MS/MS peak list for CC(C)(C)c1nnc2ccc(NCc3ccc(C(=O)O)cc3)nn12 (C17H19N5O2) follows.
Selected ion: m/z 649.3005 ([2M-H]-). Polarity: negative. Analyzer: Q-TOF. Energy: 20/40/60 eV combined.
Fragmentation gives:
324.147 100
190.110 34
280.157 20
175.099 10
